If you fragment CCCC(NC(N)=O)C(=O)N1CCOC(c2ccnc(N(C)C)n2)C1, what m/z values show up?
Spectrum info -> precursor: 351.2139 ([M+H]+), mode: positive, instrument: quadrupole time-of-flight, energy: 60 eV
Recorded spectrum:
mz <- c(138.1029, 136.0873, 124.0874, 72.0458, 95.0611, 209.1421, 163.0987, 80.0501, 82.0664, 152.0803, 153.0890, 107.0607, 123.0785, 96.0442, 137.0963, 86.0604, 166.1000, 94.0530, 93.0471, 92.0497)
y <- c(100, 46, 20, 17, 16, 13, 12, 11, 9, 9, 8, 7, 7, 7, 7, 7, 6, 6, 6, 5)
ann <- c("C7H12N3+", "C7H10N3+", "C6H10N3+", "C3H6NO+", "C5H7N2+", "C10H17N4O+", "C8H11N4+", "C5H6N+", "C5H8N+", NA, NA, "C6H7N2+", NA, "C5H6NO+", NA, "C4H8NO+", "C8H12N3O+", "C5H6N2+", NA, "C6H6N+")
CCS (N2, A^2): 176.3
